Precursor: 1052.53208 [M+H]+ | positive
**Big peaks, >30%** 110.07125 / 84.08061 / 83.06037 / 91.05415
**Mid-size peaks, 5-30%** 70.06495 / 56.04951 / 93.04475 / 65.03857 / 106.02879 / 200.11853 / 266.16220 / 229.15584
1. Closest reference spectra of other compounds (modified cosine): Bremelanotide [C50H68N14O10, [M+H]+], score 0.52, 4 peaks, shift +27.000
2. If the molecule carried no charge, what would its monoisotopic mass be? 1051.5240
3. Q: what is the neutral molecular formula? C52H69N13O11
4. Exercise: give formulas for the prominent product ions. 110.07125 C5H8N3+; 84.08061 C5H10N+; 83.06037 C4H7N2+
5. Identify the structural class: Amino acids, peptides, and analogues
6. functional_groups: carboxylic acid, amide, phenol, carbamate, guanidine, benzene ring, pyridine
7. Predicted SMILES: CCC(C)C(NC(=O)C1CCCN1C(=O)C(Cc1cnc[nH]1)NC(=O)C(CCCCNC(=O)C(CCCN=C(N)N)NC(=O)OCc1ccccc1)NC(=O)C(Cc1ccc(O)cc1)NC(=O)c1cccnc1)C(=O)O
8. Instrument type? Orbitrap ID-X, MSn scans merged into one pseudo-MS2
9. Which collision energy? stepped or merged NCE 20/40/45/60
